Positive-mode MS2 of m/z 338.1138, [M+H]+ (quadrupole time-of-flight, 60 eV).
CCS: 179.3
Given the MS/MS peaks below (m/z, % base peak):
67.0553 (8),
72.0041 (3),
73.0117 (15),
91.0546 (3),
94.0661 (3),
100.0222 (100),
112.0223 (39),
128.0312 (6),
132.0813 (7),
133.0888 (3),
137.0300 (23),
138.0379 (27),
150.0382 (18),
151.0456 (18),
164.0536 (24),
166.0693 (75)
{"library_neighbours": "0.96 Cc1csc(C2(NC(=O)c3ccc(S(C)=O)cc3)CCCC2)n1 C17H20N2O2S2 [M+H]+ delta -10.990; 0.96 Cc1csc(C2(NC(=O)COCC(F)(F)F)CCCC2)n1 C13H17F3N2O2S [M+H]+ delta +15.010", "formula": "C16H17F2N3OS", "fragments": "151.0456 C8H9NS+, 128.0312 C6H4F2N+, 67.0553 C5H7+", "smiles": "C1CCC(NC(=O)c2ccc(C(F)F)nc2)(c2nc(C)cs2)C1", "name": "6-(difluoromethyl)-N-[1-(4-methyl-1,3-thiazol-2-yl)cyclopentyl]pyridine-3-carboxamide"}
